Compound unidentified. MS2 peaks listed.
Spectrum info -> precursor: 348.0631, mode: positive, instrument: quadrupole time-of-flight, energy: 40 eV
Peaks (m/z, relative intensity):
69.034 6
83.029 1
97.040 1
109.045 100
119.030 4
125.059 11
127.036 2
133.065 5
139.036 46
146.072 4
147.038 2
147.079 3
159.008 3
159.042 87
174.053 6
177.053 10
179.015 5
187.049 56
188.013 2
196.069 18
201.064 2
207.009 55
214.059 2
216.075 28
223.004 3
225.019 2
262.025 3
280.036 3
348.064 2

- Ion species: [M+H]+
- Neutral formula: C13H12F3N3O3S
- Substructures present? sulfonamide; benzene ring; trifluoromethyl
- Annotated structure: O=S(=O)(Nc1noc(C2CC2)n1)c1ccc(CC(F)(F)F)cc1
